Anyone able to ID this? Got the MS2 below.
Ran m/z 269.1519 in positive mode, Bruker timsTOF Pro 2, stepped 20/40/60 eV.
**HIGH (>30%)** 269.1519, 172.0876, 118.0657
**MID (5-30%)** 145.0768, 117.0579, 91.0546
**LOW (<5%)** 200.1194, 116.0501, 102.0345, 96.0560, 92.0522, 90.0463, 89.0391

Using [M+H]+, the arithmetic 269.1519 - 1.0073 gives 268.1446 Da for M.
Considering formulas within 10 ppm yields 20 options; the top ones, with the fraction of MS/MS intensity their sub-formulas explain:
C11H17FN6O -0.6 ppm, 69%
C14H16N6 +3.7 ppm, 98%
C11H20N6S -8.9 ppm, 66%
C14H16N6 accounts for the largest share of fragment intensity and is selected (+3.7 ppm, RDBE 10).
Main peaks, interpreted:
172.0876 C10H10N3+, loss of C4H7N3
118.0657 C8H8N+, loss of C6H9N5
117.0579 C8H7N+, loss of C6H10N5
116.0501 C8H6N+, loss of C6H11N5
91.0546 C7H7+, loss of C7H10N6; benzyl/tropylium
The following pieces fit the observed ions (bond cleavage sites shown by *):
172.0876 *Cc1ccc(-n2cncn2)c(C)c1
118.0657 *NCc1ccc(*)c(C)c1
117.0579 *NCc1ccc(*)c(C)c1
116.0501 *NCc1ccc(*)c(C)c1
Compound: Cc1cc(CNc2ccnn2C)ccc1-n1cncn1; Formula: C14H16N6
